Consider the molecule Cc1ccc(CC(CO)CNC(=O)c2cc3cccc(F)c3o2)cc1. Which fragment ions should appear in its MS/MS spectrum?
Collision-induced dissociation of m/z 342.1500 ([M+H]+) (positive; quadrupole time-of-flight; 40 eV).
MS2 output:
105.0705;0.46  107.0299;0.05  117.0707;0.07  129.0703;0.04  130.0783;0.16  143.0861;0.05  145.1020;0.49  163.0196;1.00
Collision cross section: 175.6
